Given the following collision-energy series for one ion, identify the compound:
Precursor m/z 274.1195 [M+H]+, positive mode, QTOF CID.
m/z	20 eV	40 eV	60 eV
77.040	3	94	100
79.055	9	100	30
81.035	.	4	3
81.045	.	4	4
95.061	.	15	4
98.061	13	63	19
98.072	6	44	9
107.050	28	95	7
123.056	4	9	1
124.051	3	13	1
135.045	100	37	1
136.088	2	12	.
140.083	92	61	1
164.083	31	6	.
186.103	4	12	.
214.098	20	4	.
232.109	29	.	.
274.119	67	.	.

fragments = 232.109 C12H14N3O2+, 214.098 C12H12N3O+, 186.103 C11H12N3+, 164.083 C8H10N3O+, 140.083 C6H10N3O+, 136.088 C7H10N3+, 124.051 C5H6N3O+, 107.050 C7H7O+
formula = C14H15N3O3
smiles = CN1CC(c2noc(C3CC3c3ccco3)n2)CC1=O
